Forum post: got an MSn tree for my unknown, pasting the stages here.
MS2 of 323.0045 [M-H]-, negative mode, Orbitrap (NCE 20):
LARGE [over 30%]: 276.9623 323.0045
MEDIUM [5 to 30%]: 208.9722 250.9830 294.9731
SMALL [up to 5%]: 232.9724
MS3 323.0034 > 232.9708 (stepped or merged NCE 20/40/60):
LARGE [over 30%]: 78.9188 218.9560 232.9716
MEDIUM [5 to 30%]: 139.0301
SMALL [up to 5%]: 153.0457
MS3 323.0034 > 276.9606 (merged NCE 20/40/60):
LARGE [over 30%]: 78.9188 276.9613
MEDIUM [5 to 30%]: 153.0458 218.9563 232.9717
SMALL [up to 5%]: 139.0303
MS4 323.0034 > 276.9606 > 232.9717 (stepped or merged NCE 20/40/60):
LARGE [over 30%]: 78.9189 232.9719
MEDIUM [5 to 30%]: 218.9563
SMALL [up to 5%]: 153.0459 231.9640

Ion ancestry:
C13H12BrN2O3- -(C3H6O3)-> C10H6BrN2-
C13H12BrN2O3- -(C2H6O)-> C11H6BrN2O2- -(CO2)-> C10H6BrN2-
1. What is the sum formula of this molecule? C13H13BrN2O3
2. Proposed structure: C(=O)(OCC)c1[nH]c2ccc(Br)cc2c1NC(C)=O
